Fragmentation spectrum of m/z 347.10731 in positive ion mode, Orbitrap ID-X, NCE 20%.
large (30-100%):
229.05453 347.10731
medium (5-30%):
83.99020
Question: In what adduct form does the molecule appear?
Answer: [M+H]+
Question: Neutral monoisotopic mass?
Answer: 346.1001
Question: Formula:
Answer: C18H14N6S
Question: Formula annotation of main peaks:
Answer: 229.05453 C11H9N4S+
Question: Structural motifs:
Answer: benzene ring, imidazole
Question: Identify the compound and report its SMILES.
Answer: c1ccc(Cc2nn3c(Cn4cnc5ccccc54)nnc3s2)cc1
Question: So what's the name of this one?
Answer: 1-[(6-benzyl[1,2,4]triazolo[3,4-b][1,3,4]thiadiazol-3-yl)methyl]-1H-benzimidazole
